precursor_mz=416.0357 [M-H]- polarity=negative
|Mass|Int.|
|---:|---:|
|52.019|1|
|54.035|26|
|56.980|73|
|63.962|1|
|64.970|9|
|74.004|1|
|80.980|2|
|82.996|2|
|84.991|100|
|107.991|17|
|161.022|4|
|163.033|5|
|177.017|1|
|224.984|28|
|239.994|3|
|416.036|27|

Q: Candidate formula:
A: C16H14F3N3O3S2
Q: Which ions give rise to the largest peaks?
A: 163.033 C8H7N2S-; 161.022 C7H4F3O-; 107.991 C5H2NS-; 84.991 CF3O-; 64.970 HO2S-
Q: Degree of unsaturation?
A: 10
Q: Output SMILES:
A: Cn1nc(-c2cccs2)cc1CNS(=O)(=O)c1ccc(OC(F)(F)F)cc1
Q: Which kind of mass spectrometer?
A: Orbitrap ID-X, MSn scans merged into one pseudo-MS2
Q: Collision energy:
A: NCE 20/40/45/60 merged
